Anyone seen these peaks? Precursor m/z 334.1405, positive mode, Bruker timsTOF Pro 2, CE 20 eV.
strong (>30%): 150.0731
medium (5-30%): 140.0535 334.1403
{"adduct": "[M+H]+", "formula": "C14H21F2N3O2S", "groups": "amide; tertiary amine; morpholine; thiazole", "smiles": "CCC(NC(=O)C1COCCN1CC(F)F)c1nc(C)cs1"}
